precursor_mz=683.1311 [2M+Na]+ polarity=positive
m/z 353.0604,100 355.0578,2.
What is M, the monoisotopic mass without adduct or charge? 330.0708
What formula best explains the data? C13H18N2O4S2
Instrument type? Bruker timsTOF Pro 2
CE: 20 eV
CCS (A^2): 238.8
